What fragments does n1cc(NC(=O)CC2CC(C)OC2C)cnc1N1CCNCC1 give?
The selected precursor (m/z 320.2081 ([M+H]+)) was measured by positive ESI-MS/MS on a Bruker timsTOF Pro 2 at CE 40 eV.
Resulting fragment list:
[163.062, 100] (C7H7N4O+); [277.166, 80] (C14H21N4O2+); [137.083, 63] (C6H9N4+); [259.155, 24] (C14H19N4O+); [178.109, 12] (C8H12N5+); [180.125, 10] (C8H14N5+); [302.198, 8] (C16H24N5O+); [111.081, 8] (C7H11O+); [206.103, 7] (C9H12N5O+); [122.072, 7] (C6H8N3+); [110.072, 7] (C5H8N3+); [303.186, 6]; [189.077, 6] (C9H9N4O+); [177.077, 6] (C8H9N4O+); [139.098, 6]
